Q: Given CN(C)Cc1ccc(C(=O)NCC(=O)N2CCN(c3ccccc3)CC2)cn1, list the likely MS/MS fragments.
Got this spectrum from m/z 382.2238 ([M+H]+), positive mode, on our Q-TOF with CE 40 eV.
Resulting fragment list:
30-100%: 192.114 / 163.087 | 5-30%: 163.124 / 120.081 / 120.045 | 0-5%: 220.109 / 161.108 / 136.076 / 134.060
CCS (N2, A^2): 215.2
